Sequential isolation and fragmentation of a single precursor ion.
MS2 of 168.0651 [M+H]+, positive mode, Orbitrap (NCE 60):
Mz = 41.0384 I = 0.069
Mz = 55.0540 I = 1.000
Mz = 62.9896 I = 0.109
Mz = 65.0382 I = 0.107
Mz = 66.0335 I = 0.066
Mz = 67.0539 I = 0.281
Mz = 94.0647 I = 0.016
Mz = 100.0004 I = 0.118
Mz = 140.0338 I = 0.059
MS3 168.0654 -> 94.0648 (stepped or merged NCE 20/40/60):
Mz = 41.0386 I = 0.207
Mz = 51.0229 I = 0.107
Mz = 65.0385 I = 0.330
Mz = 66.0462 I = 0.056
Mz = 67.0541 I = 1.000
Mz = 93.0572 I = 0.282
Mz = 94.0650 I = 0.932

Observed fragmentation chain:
C8H10NO3+ -(C2H2O3)-> C6H8N+
formula	C8H9NO3
smiles	O=C(O)c1coc(C2CCC2)n1
